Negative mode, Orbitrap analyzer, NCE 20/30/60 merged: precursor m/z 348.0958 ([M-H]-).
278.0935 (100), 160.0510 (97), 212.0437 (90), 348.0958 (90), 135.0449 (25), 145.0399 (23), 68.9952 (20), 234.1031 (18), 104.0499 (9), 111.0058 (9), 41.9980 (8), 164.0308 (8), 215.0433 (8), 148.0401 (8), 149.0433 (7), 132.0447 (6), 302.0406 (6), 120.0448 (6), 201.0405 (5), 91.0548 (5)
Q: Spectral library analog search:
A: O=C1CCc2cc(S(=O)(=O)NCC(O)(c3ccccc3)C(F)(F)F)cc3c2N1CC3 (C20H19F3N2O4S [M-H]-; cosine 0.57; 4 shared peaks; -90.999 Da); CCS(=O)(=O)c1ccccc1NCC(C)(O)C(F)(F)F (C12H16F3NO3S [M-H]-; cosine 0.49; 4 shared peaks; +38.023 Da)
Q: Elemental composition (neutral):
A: C17H14F3N3O2
Q: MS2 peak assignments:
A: 278.0935 C16H12N3O2-, 212.0437 C9H5F3N3-, 160.0510 C8H6N3O-, 145.0399 C8H5N2O-, 68.9952 CF3-
Q: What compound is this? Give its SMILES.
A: Cc1cccc(C(=O)N2N=C(c3ccncc3)CC2(O)C(F)(F)F)c1
